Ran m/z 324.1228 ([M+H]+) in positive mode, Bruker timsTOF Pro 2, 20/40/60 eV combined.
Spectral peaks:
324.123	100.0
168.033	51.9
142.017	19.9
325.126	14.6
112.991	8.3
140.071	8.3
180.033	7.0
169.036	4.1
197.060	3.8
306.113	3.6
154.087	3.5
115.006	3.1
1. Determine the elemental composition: C14H18ClN5O2
2. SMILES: CN(C)C(=O)C1CC(=O)N(C2CN(c3ncc(Cl)cn3)C2)C1
